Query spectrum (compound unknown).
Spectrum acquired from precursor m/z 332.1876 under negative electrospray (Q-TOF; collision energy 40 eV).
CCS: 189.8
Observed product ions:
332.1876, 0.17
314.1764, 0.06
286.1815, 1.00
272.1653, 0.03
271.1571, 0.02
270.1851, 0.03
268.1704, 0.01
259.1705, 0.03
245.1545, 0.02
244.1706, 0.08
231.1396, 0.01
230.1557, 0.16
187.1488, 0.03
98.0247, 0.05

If [M-H]- is correct, the neutral compound is 332.1876 + 1.0073 = 333.1949 Da.
There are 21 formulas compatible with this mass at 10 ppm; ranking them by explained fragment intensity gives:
C19H27NO4 +2.6 ppm, 100%
C13H28N5O3P +5.7 ppm, 100%
C12H24FN7O3 +7.2 ppm, 100%
C9H25F2N7O4 +3.8 ppm, 97%
C17H24FN5O -4.8 ppm, 97%
Rather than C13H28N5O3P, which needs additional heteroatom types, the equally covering C19H27NO4 is selected (+2.6 ppm, RDBE 7).
Candidate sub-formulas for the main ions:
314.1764 C19H24NO3-, loss of water (H2O)
286.1815 C18H24NO2-, loss of formic acid (or H2O + CO) (CH2O2)
244.1706 C16H22NO-, loss of C3H4O3
230.1557 C15H20NO-, loss of C4H6O3
98.0247 C4H4NO2-, loss of C15H22O2
Each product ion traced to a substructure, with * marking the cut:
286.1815 *C(C)(O)CNC(=O)c1ccc2c(c1)C(C)(C)CCC2(C)C
244.1706 *CNC(=O)c1ccc2c(c1)C(C)(C)CCC2(C)C
230.1557 *NC(=O)c1ccc2c(c1)C(C)(C)CCC2(C)C
These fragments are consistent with 2-hydroxy-2-methyl-3-[(5,5,8,8-tetramethyl-5,6,7,8-tetrahydronaphthalen-2-yl)formamido]propanoic acid, C19H27NO4 (CC(O)(CNC(=O)c1ccc2c(c1)C(C)(C)CCC2(C)C)C(=O)O).
Because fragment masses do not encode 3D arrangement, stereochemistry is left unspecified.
